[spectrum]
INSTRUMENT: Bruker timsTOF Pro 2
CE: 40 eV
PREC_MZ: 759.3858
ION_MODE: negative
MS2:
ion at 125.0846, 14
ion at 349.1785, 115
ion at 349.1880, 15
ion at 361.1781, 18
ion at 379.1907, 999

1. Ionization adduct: [2M-H]-
2. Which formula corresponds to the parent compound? C20H24N6O2
3. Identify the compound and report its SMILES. Cc1nc(CCNC(=O)C2CCOC2c2ccnn2-c2ccccc2C)n[nH]1
